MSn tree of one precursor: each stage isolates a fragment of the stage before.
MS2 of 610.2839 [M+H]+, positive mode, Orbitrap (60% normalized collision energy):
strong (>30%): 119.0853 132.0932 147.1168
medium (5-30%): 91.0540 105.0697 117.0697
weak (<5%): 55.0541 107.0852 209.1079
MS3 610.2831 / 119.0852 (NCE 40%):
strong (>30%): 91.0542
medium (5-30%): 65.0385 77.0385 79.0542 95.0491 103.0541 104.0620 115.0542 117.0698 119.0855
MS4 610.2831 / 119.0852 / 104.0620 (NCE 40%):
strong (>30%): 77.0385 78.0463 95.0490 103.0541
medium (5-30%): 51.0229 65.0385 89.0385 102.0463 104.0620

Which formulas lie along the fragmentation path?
C35H40N5O3S+, minus C26H29N5O3S gives C9H11+, minus CH3 gives C8H8+
Formula	C35H39N5O3S
Smiles	CCn1c(CCCc2ccc(-c3ccc(NS(=O)(=O)c4ccccc4)cn3)cc2)nn(Cc2ccc(C(C)(C)C)cc2)c1=O
